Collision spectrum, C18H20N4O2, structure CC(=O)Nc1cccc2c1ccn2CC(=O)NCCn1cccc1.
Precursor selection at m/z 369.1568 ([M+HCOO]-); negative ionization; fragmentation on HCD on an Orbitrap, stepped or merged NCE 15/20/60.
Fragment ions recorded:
41.9980 2
44.9977 11
66.0343 14
143.0607 8
145.0763 12
173.0711 2
185.0712 12
323.1511 100
